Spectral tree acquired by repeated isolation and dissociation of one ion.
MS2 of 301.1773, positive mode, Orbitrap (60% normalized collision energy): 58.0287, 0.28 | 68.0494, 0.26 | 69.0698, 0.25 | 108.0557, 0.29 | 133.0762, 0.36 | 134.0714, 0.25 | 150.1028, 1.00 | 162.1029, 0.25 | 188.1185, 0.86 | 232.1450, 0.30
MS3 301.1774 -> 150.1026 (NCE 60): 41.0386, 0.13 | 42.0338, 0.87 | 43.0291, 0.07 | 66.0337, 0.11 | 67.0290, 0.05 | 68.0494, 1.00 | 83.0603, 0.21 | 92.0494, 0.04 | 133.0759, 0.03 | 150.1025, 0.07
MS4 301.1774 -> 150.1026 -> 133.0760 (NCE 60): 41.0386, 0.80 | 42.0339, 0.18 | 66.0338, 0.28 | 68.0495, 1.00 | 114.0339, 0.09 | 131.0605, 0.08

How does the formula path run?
C15H21N6O+ -(C7H9N3O)-> C8H12N3+ -(H3N)-> C8H9N2+
{"adduct": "[M+H]+", "formula": "C15H20N6O", "smiles": "Cc1cc(NCC2CCC(c3ncn[nH]3)O2)nc(C2CC2)n1"}
